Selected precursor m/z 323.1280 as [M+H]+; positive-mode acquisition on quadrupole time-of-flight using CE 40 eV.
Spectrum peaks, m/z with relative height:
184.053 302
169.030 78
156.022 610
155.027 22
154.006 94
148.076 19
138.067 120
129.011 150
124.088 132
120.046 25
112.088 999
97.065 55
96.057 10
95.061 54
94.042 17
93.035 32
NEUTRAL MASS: 322.1197
PRECURSOR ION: C15H20ClN4O2+
FRAGMENTS: 184.053 C9H11ClNO+; 156.022 C7H7ClNO+; 154.006 C7H5ClNO+; 138.067 C6H8N3O+; 129.011 C6H6ClO+; 124.088 C6H10N3+; 112.088 C5H10N3+; 95.061 C5H7N2+
FORMULA: C15H19ClN4O2
RDBE: 8
GROUPS: amide, aniline nitrogen, benzene ring, pyrazole, aryl chloride
SMILES: c1(OCC)c(Cl)cccc1NCC(=O)Nc1cc(C)nn1C
